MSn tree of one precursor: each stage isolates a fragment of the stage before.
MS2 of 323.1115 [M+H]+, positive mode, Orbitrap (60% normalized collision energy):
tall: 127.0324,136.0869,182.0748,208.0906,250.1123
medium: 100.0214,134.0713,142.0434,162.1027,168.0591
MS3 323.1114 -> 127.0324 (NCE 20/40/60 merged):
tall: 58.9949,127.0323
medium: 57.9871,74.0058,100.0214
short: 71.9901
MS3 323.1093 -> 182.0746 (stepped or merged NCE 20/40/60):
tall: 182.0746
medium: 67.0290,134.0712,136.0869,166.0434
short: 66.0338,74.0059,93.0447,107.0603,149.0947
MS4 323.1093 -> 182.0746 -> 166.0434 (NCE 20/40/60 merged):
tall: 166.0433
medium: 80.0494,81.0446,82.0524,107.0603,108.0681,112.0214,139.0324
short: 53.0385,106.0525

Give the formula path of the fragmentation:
C13H19N6S2+ -(C8H12N4S)-> C5H7N2S+
C13H19N6S2+ -(C5H7N3S)-> C8H12N3S+ -(CH4)-> C7H8N3S+
Elemental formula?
C13H18N6S2
Resolved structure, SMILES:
CSc1nc(C)cc(N2CCN(c3nc(C)ns3)CC2)n1
